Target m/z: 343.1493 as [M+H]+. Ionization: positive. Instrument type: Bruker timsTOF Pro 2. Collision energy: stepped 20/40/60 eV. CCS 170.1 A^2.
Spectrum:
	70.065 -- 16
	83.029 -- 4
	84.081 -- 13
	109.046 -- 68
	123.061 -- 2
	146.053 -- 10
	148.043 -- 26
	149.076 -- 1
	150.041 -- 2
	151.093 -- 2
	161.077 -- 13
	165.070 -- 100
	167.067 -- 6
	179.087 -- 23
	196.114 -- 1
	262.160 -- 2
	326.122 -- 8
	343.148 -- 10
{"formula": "C16H23FN2O3S", "smiles": "CC(CC(=O)N1CCCC1CS(N)(=O)=O)Cc1cccc(F)c1"}
